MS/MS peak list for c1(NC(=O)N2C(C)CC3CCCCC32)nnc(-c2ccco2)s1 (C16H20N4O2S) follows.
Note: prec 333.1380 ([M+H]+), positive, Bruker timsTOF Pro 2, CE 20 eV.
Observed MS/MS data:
333.139	100	C16H21N4O2S+
166.123	58	C10H16NO+
194.003	32	C7H4N3O2S+
140.144	19	C9H18N+
123.118	4	C9H15+
CCS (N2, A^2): 179.9
